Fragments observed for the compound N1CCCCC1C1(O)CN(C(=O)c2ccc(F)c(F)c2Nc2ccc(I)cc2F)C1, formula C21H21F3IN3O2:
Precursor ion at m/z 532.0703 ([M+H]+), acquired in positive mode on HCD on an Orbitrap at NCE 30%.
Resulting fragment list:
strong: [84.0803 [C5H10N+]	249.0391 [C13H6F3NO+]]
medium: [110.0959 [C7H12N+]	112.1116 [C7H14N+]	122.0959 [C8H12N+]	139.1224 [C8H15N2+]	140.1065 [C8H14NO+]	157.1330 [C8H17N2O+]]
weak: [56.0491 [C3H6N+]	95.0850 [C7H11+]	96.0802 [C6H10N+]	98.0960 [C6H12N+]	126.0909 [C7H12NO+]	137.1069 [C8H13N2+]	139.0987 [C8H13NO+]]
